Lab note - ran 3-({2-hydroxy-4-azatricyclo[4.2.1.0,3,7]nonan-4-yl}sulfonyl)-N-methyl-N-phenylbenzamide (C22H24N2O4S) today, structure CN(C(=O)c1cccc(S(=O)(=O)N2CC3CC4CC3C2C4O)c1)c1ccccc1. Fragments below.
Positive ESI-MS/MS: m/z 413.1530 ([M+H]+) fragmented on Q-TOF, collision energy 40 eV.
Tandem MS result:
[106.066, 4]
[120.081, 10]
[121.089, 18]
[184.076, 100]
[209.083, 3]
[210.093, 27]
[211.100, 15]
[234.022, 2]
[276.070, 4]
[303.081, 2]
[331.182, 2]
[341.097, 32]
[353.096, 3]
[395.144, 12]
